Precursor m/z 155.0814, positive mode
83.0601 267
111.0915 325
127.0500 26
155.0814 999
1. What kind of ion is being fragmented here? [M+H]+
2. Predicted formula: C7H10N2O2
3. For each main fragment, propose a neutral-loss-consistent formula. 111.0915 C6H11N2+, 83.0601 C4H7N2+
4. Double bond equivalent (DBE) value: 4
5. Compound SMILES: CCc1nn(C)cc1C(=O)O
6. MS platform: Orbitrap ID-X
7. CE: 20% (normalized)
